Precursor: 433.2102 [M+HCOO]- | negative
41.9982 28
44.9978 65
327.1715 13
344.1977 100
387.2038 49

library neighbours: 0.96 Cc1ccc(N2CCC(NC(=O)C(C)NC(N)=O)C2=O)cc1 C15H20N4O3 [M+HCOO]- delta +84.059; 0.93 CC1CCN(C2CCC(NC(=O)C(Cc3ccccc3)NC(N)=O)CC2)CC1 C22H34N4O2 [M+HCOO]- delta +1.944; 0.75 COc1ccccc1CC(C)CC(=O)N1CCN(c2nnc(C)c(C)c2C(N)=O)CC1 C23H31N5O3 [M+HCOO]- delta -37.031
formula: C20H28N4O4
neutral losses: CH2O2 (formic acid from the adduct) to 387.2038
smiles: COc1cc(C)ccc1C(=O)N1CCC2(NC(=O)CCNC(N)=O)CCCC12
name: 3-(carbamoylamino)-N-[1-(2-methoxy-4-methylbenzoyl)-octahydrocyclopenta[b]pyrrol-3a-yl]propanamide
instrument: Orbitrap ID-X
collision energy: 20% (normalized)
